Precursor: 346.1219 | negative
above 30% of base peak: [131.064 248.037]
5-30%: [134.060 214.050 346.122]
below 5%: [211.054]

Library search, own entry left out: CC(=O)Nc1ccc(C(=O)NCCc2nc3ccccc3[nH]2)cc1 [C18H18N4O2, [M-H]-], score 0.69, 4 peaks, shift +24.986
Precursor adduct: [M-H]-
Formula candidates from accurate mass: C19H22ClNO3 (+1.0 ppm), C17H21N3O3S (-3.4 ppm), C11H20F3N3O6 (-3.6 ppm); 35 CHNOPSFCl formulas within 5 ppm
Formula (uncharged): C17H21N3O3S
Formula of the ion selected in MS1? C17H20N3O3S-
2D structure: CCN=C1SC(CC(=O)Nc2ccc(C(C)=O)cc2)C(=O)N1CC
Instrument: Orbitrap ID-X
CE: NCE 20%
